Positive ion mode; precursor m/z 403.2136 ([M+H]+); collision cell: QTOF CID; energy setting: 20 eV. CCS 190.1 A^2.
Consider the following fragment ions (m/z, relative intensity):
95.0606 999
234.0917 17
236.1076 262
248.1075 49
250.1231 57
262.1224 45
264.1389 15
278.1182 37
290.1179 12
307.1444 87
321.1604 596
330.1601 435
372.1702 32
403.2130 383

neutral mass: 402.2056
precursor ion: C24H27N4O2+
fragments: 321.1604 C20H21N2O2+, 236.1076 C16H14NO+, 95.0606 C5H7N2+
formula: C24H26N4O2
rdbe: 14
groups: amide; methoxy; benzene ring; indole; pyrazole
smiles: COc1ccc(-c2[nH]c3ccccc3c2CCC(=O)N(C)Cc2cnn(C)c2)cc1
